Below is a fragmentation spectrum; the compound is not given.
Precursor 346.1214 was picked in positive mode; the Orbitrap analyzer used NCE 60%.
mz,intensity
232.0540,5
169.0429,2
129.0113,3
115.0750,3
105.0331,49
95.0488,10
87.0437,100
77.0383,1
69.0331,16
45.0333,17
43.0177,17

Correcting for [M+H]+, the parent compound comes out at 346.1214 - 1.0073 = 345.1141 Da.
Elemental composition C17H19N3O3S (-1.7 ppm, RDBE 10), picked from 36 formulas within 5 ppm.
Proposed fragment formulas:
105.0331 C7H5O+, loss of C10H15N3O2S; benzoyl
87.0437 C4H7O2+, loss of C13H13N3OS
69.0331 C4H5O+, loss of C13H15N3O2S
45.0333 C2H5O+, loss of C15H15N3O2S
43.0177 C2H3O+, loss of C15H17N3O2S
Fragment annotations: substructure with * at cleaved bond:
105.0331 *C(=O)c1ccccc1
87.0437 *CC(=O)OCC
69.0331 *CCCC(*)=O
Our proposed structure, CCOC(=O)CCCSc1ccc(NC(=O)c2ccccc2)nn1, matches the formula C17H19N3O3S.
